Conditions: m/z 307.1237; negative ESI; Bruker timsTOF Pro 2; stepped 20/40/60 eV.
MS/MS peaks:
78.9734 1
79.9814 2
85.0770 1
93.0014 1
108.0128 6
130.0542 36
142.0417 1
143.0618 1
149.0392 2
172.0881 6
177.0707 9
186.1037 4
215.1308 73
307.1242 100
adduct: [M-H]-
formula: C14H20N4O2S
smiles: c1(CN2CCN(S(=O)(=O)CC)CC2)nc2ccccc2[nH]1
